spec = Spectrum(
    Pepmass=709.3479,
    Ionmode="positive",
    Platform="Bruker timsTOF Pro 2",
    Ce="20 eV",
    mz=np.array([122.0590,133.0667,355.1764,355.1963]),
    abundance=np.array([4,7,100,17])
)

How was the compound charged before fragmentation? [2M+H]+
Monoisotopic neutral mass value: 354.1692
Candidate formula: C19H22N4O3
What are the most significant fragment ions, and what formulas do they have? 355.1764 C19H23N4O3+; 133.0667 C9H9O+; 122.0590 C7H8NO+
Propose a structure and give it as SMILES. Cc1ccc(C)c(C(=O)N2CC(N3CC(c4nc(C)no4)CC3=O)C2)c1
Name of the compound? 1-[1-(2,5-dimethylbenzoyl)azetidin-3-yl]-4-(3-methyl-1,2,4-oxadiazol-5-yl)pyrrolidin-2-one
